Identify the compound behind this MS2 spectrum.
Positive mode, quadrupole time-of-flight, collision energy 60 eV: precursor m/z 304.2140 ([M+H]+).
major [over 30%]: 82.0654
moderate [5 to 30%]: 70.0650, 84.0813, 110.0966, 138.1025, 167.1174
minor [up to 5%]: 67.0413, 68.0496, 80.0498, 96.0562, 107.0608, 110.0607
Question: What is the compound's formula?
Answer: C16H25N5O
Question: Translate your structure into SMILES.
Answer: O=C(CN1CCCC1c1nnc2n1CCCCC2)NC1CC1
